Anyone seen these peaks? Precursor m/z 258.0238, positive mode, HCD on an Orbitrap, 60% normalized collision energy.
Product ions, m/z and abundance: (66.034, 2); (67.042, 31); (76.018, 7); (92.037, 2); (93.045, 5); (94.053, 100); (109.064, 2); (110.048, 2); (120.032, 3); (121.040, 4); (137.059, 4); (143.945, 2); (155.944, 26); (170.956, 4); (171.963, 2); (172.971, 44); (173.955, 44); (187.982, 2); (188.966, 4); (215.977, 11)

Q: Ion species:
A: [M+H]+
Q: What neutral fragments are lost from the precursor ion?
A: C3H6 (propene) to 215.977
Q: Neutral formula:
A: C9H12BrN3O
Q: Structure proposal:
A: CC(C)NC(=O)c1cc(N)ncc1Br
